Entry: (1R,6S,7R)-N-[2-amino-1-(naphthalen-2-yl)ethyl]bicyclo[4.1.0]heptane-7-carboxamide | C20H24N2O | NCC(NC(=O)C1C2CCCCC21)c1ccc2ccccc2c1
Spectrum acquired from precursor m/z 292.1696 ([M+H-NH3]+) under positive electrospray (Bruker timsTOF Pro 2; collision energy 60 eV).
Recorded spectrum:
152.0625,1000(C12H8+) 151.0542,193(C12H7+)
95.0861,224(C7H11+) 93.0704,108(C7H9+)
81.0339,121(C5H5O+) 79.0545,249(C6H7+)
77.0386,174(C6H5+) 67.0548,223(C5H7+)
